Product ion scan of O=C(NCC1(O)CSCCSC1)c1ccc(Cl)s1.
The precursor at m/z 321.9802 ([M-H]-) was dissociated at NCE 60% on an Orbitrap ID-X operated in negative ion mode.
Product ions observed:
Large [> 30 %]: 41.998 / 58.996 / 80.980 / 116.957. Medium [5–30 %]: 96.009 / 98.024 / 126.001 / 138.001.
